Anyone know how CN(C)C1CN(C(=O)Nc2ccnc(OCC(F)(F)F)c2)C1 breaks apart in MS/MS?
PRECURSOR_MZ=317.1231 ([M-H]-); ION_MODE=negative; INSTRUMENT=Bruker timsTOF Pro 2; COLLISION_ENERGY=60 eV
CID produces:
[65.9986,0.131] "C3NO-", [68.9957,0.089] "CF3-", [79.0014,0.177] "C2HF2O-", [102.0238,0.157], [105.0344,0.196], [105.0364,0.072], [119.0263,0.055], [130.0159,0.173] "C7H2N2O-", [134.0099,0.119], [134.0121,0.306] "C6H2N2O2-", [134.0144,0.097], [135.0192,1.000] "C6H3N2O2-", [158.0378,0.099]
Collision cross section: 177.8
